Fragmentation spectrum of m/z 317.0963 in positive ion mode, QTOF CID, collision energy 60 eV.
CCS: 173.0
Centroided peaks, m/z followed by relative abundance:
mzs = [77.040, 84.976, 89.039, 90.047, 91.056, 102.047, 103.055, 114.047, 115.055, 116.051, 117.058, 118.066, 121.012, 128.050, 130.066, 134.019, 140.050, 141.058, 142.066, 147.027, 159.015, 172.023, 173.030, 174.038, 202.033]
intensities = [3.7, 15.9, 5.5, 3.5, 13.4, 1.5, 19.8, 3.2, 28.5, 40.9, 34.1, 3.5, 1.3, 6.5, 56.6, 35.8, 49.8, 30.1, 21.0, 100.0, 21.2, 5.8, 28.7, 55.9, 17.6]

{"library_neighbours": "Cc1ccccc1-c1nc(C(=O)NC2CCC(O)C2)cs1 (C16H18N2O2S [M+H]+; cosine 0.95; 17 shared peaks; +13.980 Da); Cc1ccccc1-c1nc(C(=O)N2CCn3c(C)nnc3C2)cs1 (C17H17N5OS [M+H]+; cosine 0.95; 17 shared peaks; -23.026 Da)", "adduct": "[M+H]+", "candidate_formulas": "C16H16N2O3S (+2.7 ppm), C12H20Cl2F2N2O (-9.7 ppm), C16H13FN2O4 (+9.8 ppm); 64 CHNOPSFCl formulas within 10 ppm", "formula": "C16H16N2O3S", "smiles": "Cc1ccccc1-c1nc(C(=O)N(CC(=O)O)C2CC2)cs1"}
